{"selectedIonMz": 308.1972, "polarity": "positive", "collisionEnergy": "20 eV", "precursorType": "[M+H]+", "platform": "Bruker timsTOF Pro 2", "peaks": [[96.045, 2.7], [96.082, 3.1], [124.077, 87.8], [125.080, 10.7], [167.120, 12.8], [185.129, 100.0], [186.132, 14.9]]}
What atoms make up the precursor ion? C16H26N3O3+
Suggest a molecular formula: C16H25N3O3
Output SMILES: Cn1cccc1C1COCCN1C(=O)CNC(=O)C(C)(C)C
